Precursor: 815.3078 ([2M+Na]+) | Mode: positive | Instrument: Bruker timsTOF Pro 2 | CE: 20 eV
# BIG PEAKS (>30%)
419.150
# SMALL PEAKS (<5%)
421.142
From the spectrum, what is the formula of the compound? C21H21FN4O3
